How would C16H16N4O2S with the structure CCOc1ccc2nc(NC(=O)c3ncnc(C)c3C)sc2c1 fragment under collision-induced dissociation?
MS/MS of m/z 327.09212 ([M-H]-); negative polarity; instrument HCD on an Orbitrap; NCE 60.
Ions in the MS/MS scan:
strong (>30%): 138.00113 162.99614 [C7H3N2OS-] 164.00409 [C7H4N2OS-] 190.99115 [C8H3N2O2S-] 192.02266 254.03833 [C13H8N3OS-]
medium (5-30%): 57.97509 191.01417 255.04585 298.05160 [C14H10N4O2S-]
